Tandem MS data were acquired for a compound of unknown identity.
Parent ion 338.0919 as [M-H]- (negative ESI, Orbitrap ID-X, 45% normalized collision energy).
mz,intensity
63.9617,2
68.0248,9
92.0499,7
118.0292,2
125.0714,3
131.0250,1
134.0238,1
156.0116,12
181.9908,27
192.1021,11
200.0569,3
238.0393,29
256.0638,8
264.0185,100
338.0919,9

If [M-H]- is correct, the neutral compound is 338.0919 + 1.0073 = 339.0992 Da.
formula_candidates=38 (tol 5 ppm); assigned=C13H17N5O4S; error=-2.8 ppm; rdbe=8
Interpretation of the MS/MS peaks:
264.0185 C9H6N5O3S-, loss of C4H10O
256.0638 C11H14NO4S-, loss of C2H2N4
238.0393 C8H8N5O2S-, loss of C5H8O2
192.1021 C11H14NO2-, loss of C2H2N4O2S
68.0248 C2H2N3-, loss of C11H14N2O4S
Which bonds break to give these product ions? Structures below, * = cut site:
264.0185 *C(=O)Nc1ccc(S(=O)(=O)Nn2cnnc2)cc1
256.0638 *S(=O)(=O)c1ccc(NC(=O)OCCCC)cc1
238.0393 *Nc1ccc(S(=O)(=O)Nn2cnnc2)cc1
192.1021 *c1ccc(NC(=O)OCCCC)cc1
The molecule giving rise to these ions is CCCCOC(=O)Nc1ccc(S(=O)(=O)Nn2cnnc2)cc1 (C13H17N5O4S).
